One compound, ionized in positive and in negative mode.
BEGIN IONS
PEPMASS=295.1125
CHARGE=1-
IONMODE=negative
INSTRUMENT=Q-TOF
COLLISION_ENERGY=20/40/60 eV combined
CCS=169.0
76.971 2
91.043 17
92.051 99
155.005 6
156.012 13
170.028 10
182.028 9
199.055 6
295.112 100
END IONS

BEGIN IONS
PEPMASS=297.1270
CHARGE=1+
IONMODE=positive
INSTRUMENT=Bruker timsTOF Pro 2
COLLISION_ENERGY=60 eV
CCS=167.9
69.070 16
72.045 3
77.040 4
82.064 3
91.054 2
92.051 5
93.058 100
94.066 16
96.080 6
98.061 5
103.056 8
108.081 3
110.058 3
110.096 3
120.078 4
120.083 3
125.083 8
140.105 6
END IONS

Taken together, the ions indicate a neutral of 296.1198 from 295.1125 as [M-H]-, 296.1197 from 297.1270 as [M+H]+.
- Formula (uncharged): C14H20N2O3S
- What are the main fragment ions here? from the [M-H]- precursor, 182.028 C8H8NO2S-; 170.028 C7H8NO2S-; 156.012 C6H6NO2S-; 92.051 C6H6N-; 91.043 C6H5N-
- Give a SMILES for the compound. CC(C(=O)NCCS(=O)(=O)Nc1ccccc1)C1CC1
